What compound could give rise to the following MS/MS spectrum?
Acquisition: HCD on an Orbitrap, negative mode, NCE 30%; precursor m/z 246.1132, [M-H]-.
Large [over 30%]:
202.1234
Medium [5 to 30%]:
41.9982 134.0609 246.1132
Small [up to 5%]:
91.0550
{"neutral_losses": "CO2 (carbon dioxide) to 202.1234", "formula": "C14H17NO3", "smiles": "Cc1ccc(C(=O)N2CCCC(C(=O)O)C2)cc1", "name": "1-(4-methylbenzoyl)piperidine-3-carboxylic acid"}
